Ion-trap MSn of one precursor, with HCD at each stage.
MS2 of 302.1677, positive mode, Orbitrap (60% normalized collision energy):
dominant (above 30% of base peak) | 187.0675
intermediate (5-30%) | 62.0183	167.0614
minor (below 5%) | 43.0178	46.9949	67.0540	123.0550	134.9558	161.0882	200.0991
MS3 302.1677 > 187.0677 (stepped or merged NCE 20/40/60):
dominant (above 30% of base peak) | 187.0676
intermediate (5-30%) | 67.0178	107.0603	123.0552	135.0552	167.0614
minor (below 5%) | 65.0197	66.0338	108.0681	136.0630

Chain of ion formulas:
C14H22F2N3O2+ -(C6H13NO)-> C8H9F2N2O+
ADDUCT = [M+H]+
FORMULA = C14H21F2N3O2
SMILES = Cc1nn(CC(F)F)c(C)c1C(=O)N(C)C1CCCOC1
